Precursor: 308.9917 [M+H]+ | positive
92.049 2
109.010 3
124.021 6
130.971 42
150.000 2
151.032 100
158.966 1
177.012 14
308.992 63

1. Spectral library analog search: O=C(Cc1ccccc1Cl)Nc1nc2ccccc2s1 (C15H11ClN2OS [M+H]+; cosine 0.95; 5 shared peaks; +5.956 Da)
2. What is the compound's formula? C13H9ClN2OS2
3. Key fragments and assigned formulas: 177.012 C8H5N2OS+, 151.032 C7H7N2S+, 130.971 C5H4ClS+
4. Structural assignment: O=C(Cc1ccc(Cl)s1)Nc1nc2ccccc2s1
5. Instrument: Orbitrap ID-X
6. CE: stepped or merged NCE 20/30/60
